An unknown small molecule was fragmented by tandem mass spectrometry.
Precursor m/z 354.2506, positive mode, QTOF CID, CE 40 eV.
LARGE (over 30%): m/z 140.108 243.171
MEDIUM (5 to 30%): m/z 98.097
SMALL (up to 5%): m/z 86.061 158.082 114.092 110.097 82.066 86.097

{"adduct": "[M+H]+", "neutral_mass": "353.2427", "precursor_ion": "C17H32N5O3+", "fragments": "243.171 C12H23N2O3+, 140.108 C8H14NO+, 98.097 C6H12N+, 86.061 C4H8NO+", "formula": "C17H31N5O3", "rdbe": "5", "groups": "amide; tertiary amine; morpholine", "smiles": "n1nc(CN2CC(COCC(=O)N(C)C)OC(C)(C)C2)n(CC)c1C"}
